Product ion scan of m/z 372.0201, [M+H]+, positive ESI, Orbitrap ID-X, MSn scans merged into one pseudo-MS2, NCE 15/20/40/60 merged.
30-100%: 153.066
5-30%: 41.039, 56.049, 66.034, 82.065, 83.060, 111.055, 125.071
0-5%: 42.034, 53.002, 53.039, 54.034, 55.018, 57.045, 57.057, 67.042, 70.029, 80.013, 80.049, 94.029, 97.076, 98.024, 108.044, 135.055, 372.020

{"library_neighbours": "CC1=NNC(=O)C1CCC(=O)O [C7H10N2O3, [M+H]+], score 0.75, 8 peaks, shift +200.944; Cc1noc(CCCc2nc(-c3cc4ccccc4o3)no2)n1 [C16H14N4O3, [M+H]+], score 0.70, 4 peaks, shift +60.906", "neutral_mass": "371.0131", "formula": "C13H14IN3O2", "groups": "amide; lactam; benzene ring", "smiles": "CC1=NNC(=O)C(CC(=O)Nc2ccc(I)cc2)C1"}
